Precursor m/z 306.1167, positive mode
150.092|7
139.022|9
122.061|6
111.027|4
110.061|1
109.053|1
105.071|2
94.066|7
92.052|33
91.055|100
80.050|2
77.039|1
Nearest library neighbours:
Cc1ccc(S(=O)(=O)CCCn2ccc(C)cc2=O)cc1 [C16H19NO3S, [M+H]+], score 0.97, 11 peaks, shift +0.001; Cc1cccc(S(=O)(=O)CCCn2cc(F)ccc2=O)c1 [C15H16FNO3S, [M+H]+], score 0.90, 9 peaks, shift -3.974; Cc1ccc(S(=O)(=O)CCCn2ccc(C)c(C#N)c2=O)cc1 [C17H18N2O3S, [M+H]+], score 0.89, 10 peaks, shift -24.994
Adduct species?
[M+H]+
Identify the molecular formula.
C16H19NO3S
Identify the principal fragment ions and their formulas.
150.092 C9H12NO+; 139.022 C7H7OS+; 122.061 C7H8NO+; 94.066 C6H8N+; 91.055 C7H7+
Resolved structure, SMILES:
Cc1ccc(S(=O)(=O)CCCn2cccc(C)c2=O)cc1
Which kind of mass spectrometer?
Bruker timsTOF Pro 2
CE:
60 eV
Collision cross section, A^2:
168.1
